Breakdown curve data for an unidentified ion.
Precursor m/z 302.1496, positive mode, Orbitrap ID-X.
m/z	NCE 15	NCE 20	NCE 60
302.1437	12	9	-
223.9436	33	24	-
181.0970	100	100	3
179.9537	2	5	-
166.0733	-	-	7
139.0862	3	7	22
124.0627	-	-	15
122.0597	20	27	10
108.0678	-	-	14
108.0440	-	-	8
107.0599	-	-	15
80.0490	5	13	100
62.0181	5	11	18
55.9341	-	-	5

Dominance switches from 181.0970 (C9H13N2O2+) to 80.0490 (C5H6N+) across the collision energy range.
Question: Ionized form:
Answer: [M+H]+
Question: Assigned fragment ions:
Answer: 181.0970 C9H13N2O2+, 139.0862 C7H11N2O+, 122.0597 C7H8NO+, 108.0678 C6H8N2+, 107.0599 C6H7N2+, 80.0490 C5H6N+
Question: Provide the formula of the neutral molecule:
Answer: C16H19N3O3
Question: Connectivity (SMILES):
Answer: c1cccn1CCC(=O)Nc1cc(NC(C)=O)ccc1OC
